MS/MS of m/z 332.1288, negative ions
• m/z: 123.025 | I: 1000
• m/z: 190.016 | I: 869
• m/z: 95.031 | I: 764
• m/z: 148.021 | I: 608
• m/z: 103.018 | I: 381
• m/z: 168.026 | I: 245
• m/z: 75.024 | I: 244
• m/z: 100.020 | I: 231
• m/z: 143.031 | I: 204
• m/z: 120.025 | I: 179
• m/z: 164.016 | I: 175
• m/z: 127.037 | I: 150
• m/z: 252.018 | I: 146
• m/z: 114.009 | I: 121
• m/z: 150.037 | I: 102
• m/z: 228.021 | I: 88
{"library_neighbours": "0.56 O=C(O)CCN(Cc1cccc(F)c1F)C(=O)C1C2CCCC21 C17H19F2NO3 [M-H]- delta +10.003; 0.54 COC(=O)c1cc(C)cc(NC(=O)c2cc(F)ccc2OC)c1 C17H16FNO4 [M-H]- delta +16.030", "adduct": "[M-H]-", "candidate_formulas": "C16H19F4NO2 (+2.7 ppm), C14H16FN7O2 (+3.4 ppm), C11H20FN7O2S (-6.7 ppm); 55 CHNOPSFCl formulas within 10 ppm", "formula": "C16H19F4NO2", "groups": "amide, benzene ring", "smiles": "CCOc1ccccc1C(F)(F)C(=O)NCC1CCC(F)(F)C1", "name": "N-[(3,3-difluorocyclopentyl)methyl]-2-(2-ethoxyphenyl)-2,2-difluoroacetamide", "instrument": "Bruker timsTOF Pro 2", "collision_energy": "60 eV", "ccs": "170.0"}
